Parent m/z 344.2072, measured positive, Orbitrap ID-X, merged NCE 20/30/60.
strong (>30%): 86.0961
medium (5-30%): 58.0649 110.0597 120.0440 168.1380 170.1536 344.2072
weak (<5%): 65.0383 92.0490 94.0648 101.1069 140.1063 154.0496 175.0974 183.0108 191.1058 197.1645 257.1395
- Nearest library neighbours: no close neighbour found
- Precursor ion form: [M+H]+
- If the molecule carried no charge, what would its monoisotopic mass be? 343.2008
- Based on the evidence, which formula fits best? C18H25N5O2
- PRECURSOR_FORMULA: C18H26N5O2+
- Determine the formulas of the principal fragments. 197.1645 C11H21N2O+; 175.0974 C9H11N4+; 170.1536 C10H20NO+; 168.1380 C10H18NO+; 120.0440 C7H6NO+; 110.0597 C6H8NO+; 86.0961 C5H12N+; 58.0649 C3H8N+
- Key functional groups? amide; tertiary amine; pyridine; pyrrolidine
- Molecular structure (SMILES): c1cccc2c(C(=O)N3CC4COCC4(CN(CC)CC)C3)nnn12
